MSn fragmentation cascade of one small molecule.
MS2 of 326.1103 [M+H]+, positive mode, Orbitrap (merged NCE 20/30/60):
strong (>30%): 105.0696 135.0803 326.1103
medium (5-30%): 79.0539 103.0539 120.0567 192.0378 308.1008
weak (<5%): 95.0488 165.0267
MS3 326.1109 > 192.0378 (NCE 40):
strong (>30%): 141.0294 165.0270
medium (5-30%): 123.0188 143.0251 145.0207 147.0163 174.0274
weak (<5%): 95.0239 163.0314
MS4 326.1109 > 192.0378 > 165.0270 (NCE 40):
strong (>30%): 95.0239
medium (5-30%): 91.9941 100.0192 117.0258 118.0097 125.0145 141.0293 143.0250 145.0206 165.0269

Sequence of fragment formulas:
C15H15F3N3O2+ -(C9H10O)-> C6H5F3N3O+ -(CHN)-> C5H4F3N2O+
Q: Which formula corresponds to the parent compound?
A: C15H14F3N3O2
Q: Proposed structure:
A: COc1cccc(CCNC(=O)c2nccc(C(F)(F)F)n2)c1
